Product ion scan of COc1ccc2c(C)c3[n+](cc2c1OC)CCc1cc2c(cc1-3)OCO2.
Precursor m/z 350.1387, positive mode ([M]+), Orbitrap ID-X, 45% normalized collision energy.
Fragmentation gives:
289.1098:5 "C19H15NO2+"|292.0968:5 "C18H14NO3+"
305.1046:4 "C19H15NO3+"|306.1124:73 "C19H16NO3+"
318.1123:15 "C20H16NO3+"|320.0914:28 "C19H14NO4+"
334.1071:100 "C20H16NO4+"|335.1149:67 "C20H17NO4+"
350.1382:48 "C21H20NO4+"
